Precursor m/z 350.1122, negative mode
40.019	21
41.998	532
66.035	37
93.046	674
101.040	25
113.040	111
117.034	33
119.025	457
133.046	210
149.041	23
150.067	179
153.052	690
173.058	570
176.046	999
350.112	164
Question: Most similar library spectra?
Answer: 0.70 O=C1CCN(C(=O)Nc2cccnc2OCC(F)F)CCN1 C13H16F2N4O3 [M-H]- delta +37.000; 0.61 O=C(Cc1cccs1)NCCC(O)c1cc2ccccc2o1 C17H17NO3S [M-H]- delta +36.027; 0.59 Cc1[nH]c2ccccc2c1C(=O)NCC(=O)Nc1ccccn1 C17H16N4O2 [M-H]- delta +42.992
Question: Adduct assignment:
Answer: [M-H]-
Question: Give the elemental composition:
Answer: C17H16F3N3O2
Question: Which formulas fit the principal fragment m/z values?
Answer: 176.046 C8H6N3O2-, 153.052 C9H7F2-, 93.046 C5H5N2-
Question: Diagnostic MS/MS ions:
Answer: 41.998 = cyanate
Question: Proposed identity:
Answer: N-methyl-6-{2-[4-(trifluoromethyl)phenyl]propanamido}pyridine-3-carboxamide
Question: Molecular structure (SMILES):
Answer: CNC(=O)c1ccc(NC(=O)C(C)c2ccc(C(F)(F)F)cc2)nc1
Question: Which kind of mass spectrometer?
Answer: Orbitrap ID-X, MSn scans merged into one pseudo-MS2
Question: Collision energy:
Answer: NCE 20/30/40/60 merged
